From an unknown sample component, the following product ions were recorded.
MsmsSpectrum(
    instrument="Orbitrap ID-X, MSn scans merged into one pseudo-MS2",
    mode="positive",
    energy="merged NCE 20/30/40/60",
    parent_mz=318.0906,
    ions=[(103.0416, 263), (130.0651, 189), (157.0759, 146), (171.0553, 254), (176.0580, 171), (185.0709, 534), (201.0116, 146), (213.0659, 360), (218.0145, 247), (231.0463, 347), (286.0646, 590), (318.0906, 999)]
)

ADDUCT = [M+H]+
FORMULA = C15H15N3O3S
SMILES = COC(=O)C(C)Sc1nc2c([nH]c3ccccc32)c(=O)n1C
